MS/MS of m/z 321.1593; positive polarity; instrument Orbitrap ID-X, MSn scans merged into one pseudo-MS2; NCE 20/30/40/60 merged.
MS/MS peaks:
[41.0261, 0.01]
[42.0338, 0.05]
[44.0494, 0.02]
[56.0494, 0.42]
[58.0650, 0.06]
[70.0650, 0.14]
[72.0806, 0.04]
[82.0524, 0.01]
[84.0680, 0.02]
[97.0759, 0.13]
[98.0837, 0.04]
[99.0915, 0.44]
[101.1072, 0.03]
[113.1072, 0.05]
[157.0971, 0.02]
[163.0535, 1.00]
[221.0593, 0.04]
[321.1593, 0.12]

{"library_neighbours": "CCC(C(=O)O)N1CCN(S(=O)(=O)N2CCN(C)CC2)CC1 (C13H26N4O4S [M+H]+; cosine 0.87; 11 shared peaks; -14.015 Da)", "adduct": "[M+H]+", "formula": "C12H24N4O4S", "smiles": "CC(C(=O)O)N1CCN(S(=O)(=O)N2CCN(C)CC2)CC1"}
